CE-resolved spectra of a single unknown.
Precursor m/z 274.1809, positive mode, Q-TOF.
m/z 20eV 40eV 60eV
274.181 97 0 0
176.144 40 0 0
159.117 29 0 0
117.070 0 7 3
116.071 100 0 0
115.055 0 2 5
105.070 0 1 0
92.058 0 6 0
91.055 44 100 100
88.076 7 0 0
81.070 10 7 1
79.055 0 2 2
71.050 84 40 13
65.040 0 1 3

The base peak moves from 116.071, C5H10NO2+, at the lowest energy to 91.055, C7H7+, at the highest.
{"adduct": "[M+H]+", "fragments": "176.144 C12H18N+, 159.117 C12H15+, 116.071 C5H10NO2+, 91.055 C7H7+, 81.070 C6H9+, 71.050 C4H7O+", "formula": "C17H23NO2", "smiles": "c1cccc(CC2CCC(NC(=O)C3CCCO3)C2)c1", "name": "(2S)-N-(3-benzylcyclopentyl)oxolane-2-carboxamide"}
